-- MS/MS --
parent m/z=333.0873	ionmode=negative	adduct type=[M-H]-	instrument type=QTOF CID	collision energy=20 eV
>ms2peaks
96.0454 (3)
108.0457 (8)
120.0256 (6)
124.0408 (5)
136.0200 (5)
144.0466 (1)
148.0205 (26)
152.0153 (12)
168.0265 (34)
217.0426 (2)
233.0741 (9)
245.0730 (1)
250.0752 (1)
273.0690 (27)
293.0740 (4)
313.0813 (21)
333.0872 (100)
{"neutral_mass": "334.0941", "precursor_ion": "C14H13F4N2O3-", "fragments": "313.0813 C14H12F3N2O3-; 273.0690 C14H10FN2O3-; 168.0265 C8H4F2NO-; 152.0153 C7H3FNO2-; 148.0205 C8H3FNO-; 136.0200 C7H3FNO-; 120.0256 C7H3FN-; 108.0457 C6H6NO-", "neutral_losses": "FH (hydrogen fluoride) to 313.0813", "formula": "C14H14F4N2O3", "rdbe": "7", "groups": "amide, lactam, benzene ring, trifluoromethyl, aryl fluoride", "smiles": "O=C1CCCC(C(=O)Nc2ccc(F)cc2OCC(F)(F)F)N1"}
